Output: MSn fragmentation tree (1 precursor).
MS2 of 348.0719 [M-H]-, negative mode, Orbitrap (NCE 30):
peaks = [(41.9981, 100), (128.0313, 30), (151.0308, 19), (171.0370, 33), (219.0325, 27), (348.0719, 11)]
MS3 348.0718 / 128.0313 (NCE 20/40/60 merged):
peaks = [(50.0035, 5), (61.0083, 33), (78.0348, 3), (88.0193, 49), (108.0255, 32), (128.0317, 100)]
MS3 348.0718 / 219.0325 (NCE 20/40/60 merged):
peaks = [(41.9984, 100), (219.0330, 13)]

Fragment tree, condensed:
C17H13ClF2N3O-, minus C11H9ClN2O gives C6H4F2N-
C17H13ClF2N3O-, minus C6H5F2N gives C11H8ClN2O-
Q: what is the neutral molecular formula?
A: C17H14ClF2N3O
Q: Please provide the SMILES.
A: O=C(NCCc1c[nH]c2ccc(Cl)cc12)C(F)(F)c1cccnc1
